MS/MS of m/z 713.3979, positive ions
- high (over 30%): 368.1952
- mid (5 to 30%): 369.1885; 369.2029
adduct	[2M+Na]+
formula	C19H27N3O3
instrument	Bruker timsTOF Pro 2
collision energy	20 eV
ccs	260.6
